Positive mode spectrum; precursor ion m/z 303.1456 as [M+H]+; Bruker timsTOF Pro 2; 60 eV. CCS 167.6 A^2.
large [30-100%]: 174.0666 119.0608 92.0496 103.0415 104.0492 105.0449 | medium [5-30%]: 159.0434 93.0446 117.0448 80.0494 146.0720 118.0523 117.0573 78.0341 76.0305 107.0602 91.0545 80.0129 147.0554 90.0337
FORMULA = C15H18N4O3
SMILES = Cn1ncc(C(=O)NC2CCC(C(=O)O)C2)c1-n1cccc1
